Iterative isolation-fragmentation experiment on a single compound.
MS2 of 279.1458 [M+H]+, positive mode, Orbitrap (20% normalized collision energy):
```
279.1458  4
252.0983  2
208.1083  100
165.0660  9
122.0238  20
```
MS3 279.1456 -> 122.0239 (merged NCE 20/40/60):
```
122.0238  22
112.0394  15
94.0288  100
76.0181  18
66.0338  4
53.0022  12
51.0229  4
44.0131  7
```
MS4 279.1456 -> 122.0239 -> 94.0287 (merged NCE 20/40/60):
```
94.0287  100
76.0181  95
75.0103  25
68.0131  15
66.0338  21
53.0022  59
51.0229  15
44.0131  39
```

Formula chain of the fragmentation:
C13H19N4O3+ -(C7H15N3O)-> C6H4NO2+ -(CO)-> C5H4NO+
{"formula": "C13H18N4O3", "smiles": "O=C(NCC)N1CCN(C(=O)c2cncc(O)c2)CC1"}
